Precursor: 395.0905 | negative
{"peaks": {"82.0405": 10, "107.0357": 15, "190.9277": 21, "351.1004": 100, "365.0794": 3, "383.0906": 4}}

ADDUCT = [M-H]-
FORMULA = C20H17ClN4O3
GROUPS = carboxylic acid; methoxy; benzene ring; aryl chloride
SMILES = COc1ccc2c(c1)C(c1ccc(Cl)cc1)=NC(CC(=O)O)c1nnc(C)n1-2
NAME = I-BET762 carboxylic acid
INSTRUMENT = Orbitrap ID-X
COLLISION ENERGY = 20% (normalized)
